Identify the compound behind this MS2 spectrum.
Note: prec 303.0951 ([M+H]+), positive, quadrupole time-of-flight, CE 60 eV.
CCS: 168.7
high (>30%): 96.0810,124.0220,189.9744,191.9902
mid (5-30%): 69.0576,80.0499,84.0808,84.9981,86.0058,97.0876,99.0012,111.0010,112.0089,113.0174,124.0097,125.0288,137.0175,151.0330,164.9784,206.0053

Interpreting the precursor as [M+H]+ gives M = 303.0951 - 1.0073, i.e. 302.0878 Da.
Neutral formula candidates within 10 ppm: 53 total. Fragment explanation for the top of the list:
C19H14N2S +0.2 ppm, 91%
C9H12F2N8S +1.5 ppm, 91%
C11H18N4O2S2 +2.3 ppm, 100%
The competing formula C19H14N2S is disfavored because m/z 189.9744, explained by C11H18N4O2S2 as C4H4N3O2S2+, is not a subformula ion of it.
C11H18N4O2S2 explains the most fragment signal, so it is taken as the formula (+2.3 ppm, 5 rings plus double bonds).
Assigned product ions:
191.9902 C4H6N3O2S2+, loss of C7H13N
189.9744 C4H4N3O2S2+, loss of C7H15N
151.0330 C7H7N2S+, loss of C4H12N2O2S
137.0175 C6H5N2S+, loss of C5H14N2O2S
124.0220 C6H6NS+, loss of C5H13N3O2S
99.0012 C3H3N2S+, loss of C8H16N2O2S
96.0810 C6H10N+, loss of C5H9N3O2S2
Likely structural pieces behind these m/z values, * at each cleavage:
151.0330 *c1cnc(N2CCC(*)C2)s1
Taken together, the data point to 2-{[1,3'-bipyrrolidin]-1'-yl}-1,3-thiazole-5-sulfonamide (C11H18N4O2S2; S(N)(=O)(=O)c1cnc(N2CCC(N3CCCC3)C2)s1).
